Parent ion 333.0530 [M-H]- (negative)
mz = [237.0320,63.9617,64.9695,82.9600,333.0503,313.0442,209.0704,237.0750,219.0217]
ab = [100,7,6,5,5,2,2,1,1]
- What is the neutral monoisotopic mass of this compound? 334.0599
- Formula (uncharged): C13H13F3N2O3S
- Determine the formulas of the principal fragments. 237.0320 C8H8F3N2OS-
- Structure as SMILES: O=S(=O)(CCC(F)(F)F)NCc1cncc(-c2ccco2)c1
- MS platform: Orbitrap ID-X
- Collision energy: NCE 15
